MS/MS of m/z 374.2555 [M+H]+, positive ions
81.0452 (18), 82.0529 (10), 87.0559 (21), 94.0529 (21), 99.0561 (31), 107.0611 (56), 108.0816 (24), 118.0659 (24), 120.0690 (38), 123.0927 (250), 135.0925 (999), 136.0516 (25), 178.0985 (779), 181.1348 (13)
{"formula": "C20H31N5O2", "groups": "amide, urea, piperazine, imidazole", "smiles": "CC(=O)N1CCN(C(=O)NCc2cnc3n2CCCC3)CC12CCCCC2", "instrument": "Bruker timsTOF Pro 2", "collision_energy": "60 eV", "ccs": "186.0"}
